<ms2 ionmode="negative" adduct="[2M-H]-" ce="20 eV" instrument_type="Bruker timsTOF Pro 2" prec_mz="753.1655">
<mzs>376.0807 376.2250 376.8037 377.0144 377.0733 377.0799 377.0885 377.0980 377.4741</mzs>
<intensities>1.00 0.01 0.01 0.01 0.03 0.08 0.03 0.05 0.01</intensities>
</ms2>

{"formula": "C17H19N3O3S2", "precursor_ion": "C34H37N6O6S4-"}
